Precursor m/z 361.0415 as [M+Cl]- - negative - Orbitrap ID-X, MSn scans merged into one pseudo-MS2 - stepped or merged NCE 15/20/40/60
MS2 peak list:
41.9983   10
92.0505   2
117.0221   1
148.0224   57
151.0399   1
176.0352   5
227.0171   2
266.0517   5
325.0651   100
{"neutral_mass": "326.0725", "precursor_ion": "C17H14ClN2O3S-", "fragments": "325.0651 C17H13N2O3S-; 266.0517 C15H10N2OS-; 176.0352 C9H6NO3-; 148.0224 C8H6NS-; 41.9983 CNO-", "neutral_losses": "ClH (hydrogen chloride) to 325.0651", "diagnostic_ions": "41.9983 = cyanate", "formula": "C17H14N2O3S", "rdbe": "12", "groups": "ester; amide; methoxy; benzene ring; thiazole", "smiles": "COC(=O)c1ccc(NC(=O)c2ccc3nc(C)sc3c2)cc1"}
